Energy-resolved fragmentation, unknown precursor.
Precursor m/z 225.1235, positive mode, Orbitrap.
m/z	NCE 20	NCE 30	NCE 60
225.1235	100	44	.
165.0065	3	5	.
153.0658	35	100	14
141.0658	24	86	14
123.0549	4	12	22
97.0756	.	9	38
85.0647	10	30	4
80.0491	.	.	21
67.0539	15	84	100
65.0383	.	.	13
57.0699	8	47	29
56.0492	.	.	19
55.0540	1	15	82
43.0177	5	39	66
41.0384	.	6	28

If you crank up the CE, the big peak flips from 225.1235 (C11H17N2O3+) to 67.0539 (C5H7+).
1. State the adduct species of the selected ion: [M+H]+
2. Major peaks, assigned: 153.0658 C7H9N2O2+; 141.0658 C6H9N2O2+; 123.0549 C6H7N2O+; 97.0756 C5H9N2+; 85.0647 C5H9O+; 80.0491 C5H6N+; 67.0539 C5H7+; 65.0383 C5H5+
3. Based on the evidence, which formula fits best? C11H16N2O3
4. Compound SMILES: Cc1nn(C2CCOCC2)c(C)c1C(=O)O
